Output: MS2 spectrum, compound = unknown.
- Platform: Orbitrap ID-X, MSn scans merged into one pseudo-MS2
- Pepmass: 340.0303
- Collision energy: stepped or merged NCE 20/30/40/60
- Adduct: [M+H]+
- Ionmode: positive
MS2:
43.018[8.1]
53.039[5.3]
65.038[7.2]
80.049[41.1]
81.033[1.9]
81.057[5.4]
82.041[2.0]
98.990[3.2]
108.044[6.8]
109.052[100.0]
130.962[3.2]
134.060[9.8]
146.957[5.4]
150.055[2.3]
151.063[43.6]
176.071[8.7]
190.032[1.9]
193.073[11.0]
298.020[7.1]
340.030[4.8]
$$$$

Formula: C14H13NO5S2
Smiles: CC(=O)Oc1ccc(N(C(C)=O)S(=O)(=O)c2cccs2)cc1
Name: 4-[acetyl(2-thienylsulfonyl)amino]phenyl acetate
